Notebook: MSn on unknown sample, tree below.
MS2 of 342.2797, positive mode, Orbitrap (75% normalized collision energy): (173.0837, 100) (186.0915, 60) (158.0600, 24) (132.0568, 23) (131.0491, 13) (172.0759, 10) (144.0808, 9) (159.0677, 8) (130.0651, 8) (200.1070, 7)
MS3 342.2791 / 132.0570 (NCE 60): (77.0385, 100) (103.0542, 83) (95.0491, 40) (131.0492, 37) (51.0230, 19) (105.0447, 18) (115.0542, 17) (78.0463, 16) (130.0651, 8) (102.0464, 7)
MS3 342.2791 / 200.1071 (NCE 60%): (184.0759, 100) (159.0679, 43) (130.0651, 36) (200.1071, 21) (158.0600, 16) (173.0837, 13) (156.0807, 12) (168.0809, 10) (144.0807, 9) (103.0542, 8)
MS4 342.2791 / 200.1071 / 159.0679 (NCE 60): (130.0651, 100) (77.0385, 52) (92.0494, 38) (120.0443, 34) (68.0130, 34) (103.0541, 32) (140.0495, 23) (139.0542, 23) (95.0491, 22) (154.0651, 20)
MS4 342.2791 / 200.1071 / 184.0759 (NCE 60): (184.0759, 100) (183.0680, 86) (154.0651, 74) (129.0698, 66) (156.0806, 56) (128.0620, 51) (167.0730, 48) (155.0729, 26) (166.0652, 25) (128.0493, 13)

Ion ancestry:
C23H36NO+, minus C10H22 gives C13H14NO+, minus C3H5 gives C10H9NO+
C23H36NO+, minus C10H22 gives C13H14NO+, minus CH4 gives C12H10NO+
ADDUCT: [M+H]+
FORMULA: C23H35NO
SMILES: CCCCCCCCCCCCCc1cc(=O)c2ccccc2n1C
NAME: Dihydroevocarpine
